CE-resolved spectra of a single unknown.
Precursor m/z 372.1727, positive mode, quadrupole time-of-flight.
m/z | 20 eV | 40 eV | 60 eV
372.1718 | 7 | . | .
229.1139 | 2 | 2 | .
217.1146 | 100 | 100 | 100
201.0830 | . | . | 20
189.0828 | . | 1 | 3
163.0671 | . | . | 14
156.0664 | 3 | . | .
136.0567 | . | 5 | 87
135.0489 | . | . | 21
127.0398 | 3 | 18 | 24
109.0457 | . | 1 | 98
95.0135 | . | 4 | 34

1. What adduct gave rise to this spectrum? [M+H]+
2. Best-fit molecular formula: C20H22FN3O3
3. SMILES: c1cnc(C2N(C(=O)C3(C(=O)OC)CC3)CC2(C)C)n1-c1ccc(F)cc1
